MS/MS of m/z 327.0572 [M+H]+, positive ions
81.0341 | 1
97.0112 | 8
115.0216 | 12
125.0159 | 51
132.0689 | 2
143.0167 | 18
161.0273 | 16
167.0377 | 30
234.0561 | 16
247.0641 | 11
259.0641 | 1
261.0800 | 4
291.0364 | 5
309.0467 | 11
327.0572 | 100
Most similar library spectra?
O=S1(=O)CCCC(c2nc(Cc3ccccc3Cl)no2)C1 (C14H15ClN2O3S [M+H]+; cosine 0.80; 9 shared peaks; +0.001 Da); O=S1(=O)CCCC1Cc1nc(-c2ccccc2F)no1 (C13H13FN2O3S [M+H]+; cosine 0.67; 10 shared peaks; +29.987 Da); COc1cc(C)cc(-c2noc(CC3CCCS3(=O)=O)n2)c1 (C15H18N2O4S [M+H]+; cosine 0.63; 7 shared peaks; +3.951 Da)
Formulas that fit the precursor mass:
C9H10ClF3N6O2 (-2.0 ppm), C14H15ClN2O3S (+2.2 ppm), C13H4F2N8O (+7.1 ppm), C10H16F5O2PS (-9.1 ppm), C18H15O2PS (-9.6 ppm); 106 CHNOPSFCl formulas within 10 ppm
Identify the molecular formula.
C14H15ClN2O3S
Fragmentation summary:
309.0467 C14H14ClN2O2S+; 261.0800 C14H14ClN2O+; 247.0641 C13H12ClN2O+; 167.0377 C8H8ClN2+; 125.0159 C7H6Cl+; 115.0216 C5H7OS+
Q: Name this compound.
2-({3-[(2-chlorophenyl)methyl]-1,2,4-oxadiazol-5-yl}methyl)-1lambda6-thiolane-1,1-dione
Structure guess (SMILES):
O=S1(=O)CCCC1Cc1nc(Cc2ccccc2Cl)no1
Which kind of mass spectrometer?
Bruker timsTOF Pro 2
Energy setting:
20 eV
CCS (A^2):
166.3
